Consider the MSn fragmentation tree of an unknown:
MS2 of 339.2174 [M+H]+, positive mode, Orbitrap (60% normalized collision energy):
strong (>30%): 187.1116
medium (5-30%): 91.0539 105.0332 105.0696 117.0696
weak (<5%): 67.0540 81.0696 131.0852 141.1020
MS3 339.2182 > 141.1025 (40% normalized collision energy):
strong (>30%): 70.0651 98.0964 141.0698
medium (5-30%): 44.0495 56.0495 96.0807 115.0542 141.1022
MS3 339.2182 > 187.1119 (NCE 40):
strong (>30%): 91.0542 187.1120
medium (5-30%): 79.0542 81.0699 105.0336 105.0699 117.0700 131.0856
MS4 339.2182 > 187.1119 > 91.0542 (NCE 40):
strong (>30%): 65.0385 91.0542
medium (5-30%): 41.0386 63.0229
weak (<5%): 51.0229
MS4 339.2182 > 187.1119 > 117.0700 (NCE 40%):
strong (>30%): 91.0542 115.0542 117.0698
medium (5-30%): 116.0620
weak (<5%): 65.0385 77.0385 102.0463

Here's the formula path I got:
C20H27N4O+ -(C7H12N4)-> C13H15O+ -(C6H8O)-> C7H7+
C20H27N4O+ -(C7H12N4)-> C13H15O+ -(C4H6O)-> C9H9+
Which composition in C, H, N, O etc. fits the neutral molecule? C20H26N4O
Translate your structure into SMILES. O=C(c1ccc(C2CCCCC2)cc1)N1CCCC(n2ccnn2)C1
